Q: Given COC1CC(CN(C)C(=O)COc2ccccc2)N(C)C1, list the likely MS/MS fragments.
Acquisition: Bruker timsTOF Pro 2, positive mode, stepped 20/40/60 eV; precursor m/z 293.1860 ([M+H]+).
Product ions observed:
S above 30% of base peak: 128.1080	293.1865
M 5-30%: 82.0662	94.0664	96.0819	114.0923	199.1450	261.1605
W below 5%: 77.0396	81.0583
Ion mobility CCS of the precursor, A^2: 167.3
